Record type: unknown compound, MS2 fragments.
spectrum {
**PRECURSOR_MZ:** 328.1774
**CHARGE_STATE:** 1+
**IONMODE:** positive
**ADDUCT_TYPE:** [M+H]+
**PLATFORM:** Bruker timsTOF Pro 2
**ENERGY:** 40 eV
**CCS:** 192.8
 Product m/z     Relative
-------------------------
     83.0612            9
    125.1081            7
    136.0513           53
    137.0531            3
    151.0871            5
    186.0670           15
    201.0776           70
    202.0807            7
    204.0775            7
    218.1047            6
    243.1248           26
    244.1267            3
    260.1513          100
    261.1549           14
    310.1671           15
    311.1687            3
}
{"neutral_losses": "H2O (water) to 310.1671", "formula": "C17H21N5O2", "smiles": "CC(C)c1cc(C(=O)Nc2ccc(NC(=O)C3CC3)nc2)n(C)n1"}
